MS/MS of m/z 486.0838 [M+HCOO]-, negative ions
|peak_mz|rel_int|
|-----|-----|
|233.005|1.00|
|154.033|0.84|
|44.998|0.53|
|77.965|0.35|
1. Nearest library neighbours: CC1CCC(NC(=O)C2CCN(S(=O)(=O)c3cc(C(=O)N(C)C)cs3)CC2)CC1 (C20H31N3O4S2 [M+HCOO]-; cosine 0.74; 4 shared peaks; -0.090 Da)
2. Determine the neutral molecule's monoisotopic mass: 441.0851
3. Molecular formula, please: C18H23N3O4S3
4. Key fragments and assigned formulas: 233.005 C7H9N2O3S2-, 154.033 C7H8NOS-, 77.965 NO2S-
5. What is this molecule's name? 1-{[4-(DIMETHYLCARBAMOYL)THIOPHEN-2-YL]SULFONYL}-N-[(THIOPHEN-2-YL)METHYL]PIPERIDINE-4-CARBOXAMIDE
6. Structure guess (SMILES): CN(C)C(=O)c1csc(S(=O)(=O)N2CCC(C(=O)NCc3cccs3)CC2)c1
7. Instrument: Orbitrap ID-X
8. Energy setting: 60% (normalized)
